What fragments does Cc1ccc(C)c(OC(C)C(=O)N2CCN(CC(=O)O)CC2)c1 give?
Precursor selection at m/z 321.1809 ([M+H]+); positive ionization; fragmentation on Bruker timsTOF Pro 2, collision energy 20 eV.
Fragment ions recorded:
321.181 999 C17H25N2O4+
303.171 28 C17H23N2O3+
278.140 30 C15H20NO4+
200.116 80 C9H16N2O3+
199.108 133 C9H15N2O3+
177.092 34 C11H13O2+
171.114 407 C8H15N2O2+
149.097 496 C10H13O+
145.098 323 C6H13N2O2+
143.083 133 C6H11N2O2+
101.048 38 C4H7NO2+
99.092 32 C5H11N2+
